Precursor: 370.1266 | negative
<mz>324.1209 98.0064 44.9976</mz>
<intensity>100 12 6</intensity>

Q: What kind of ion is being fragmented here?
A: [M+HCOO]-
Q: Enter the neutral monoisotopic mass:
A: 325.1283
Q: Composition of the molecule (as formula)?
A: C15H23N3OS2
Q: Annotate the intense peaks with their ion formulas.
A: 324.1209 C15H22N3OS2-, 98.0064 C4H4NS-
Q: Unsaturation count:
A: 6
Q: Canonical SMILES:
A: C1CSCC1N1CCC(CNC(=O)Nc2cccs2)CC1
Q: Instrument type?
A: Orbitrap ID-X
Q: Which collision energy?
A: 20% (normalized)
